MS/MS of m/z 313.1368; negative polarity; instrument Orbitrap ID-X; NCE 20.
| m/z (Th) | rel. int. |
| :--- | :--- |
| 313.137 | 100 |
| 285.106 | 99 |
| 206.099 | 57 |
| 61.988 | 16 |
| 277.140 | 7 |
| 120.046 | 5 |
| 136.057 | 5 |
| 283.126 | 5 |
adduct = [M-H]-
neutral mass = 314.1431
formula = C18H19FN2O2
fragments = 285.106 C16H14FN2O2-; 206.099 C12H13FNO-; 120.046 C7H6NO-
groups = amide; benzene ring; pyridine; aryl fluoride
smiles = Cc1ccc(CNC(=O)C2CCOC2c2ccncc2)cc1F
name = rac-(2R,3R)-N-[(3-fluoro-4-methylphenyl)methyl]-2-(pyridin-4-yl)oxolane-3-carboxamide
